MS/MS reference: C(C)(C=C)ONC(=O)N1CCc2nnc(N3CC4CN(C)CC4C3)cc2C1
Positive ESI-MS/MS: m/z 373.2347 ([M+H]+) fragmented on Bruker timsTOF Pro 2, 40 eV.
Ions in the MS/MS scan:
134.0718/3 = C7H8N3+
177.1142/2 = C9H13N4+
258.1719/100 = C14H20N5+
260.1874/3 = C14H22N5+
286.1669/3 = C15H20N5O+
302.1854/8
318.1804/6 = C15H22N6O2+
CCS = 197.1
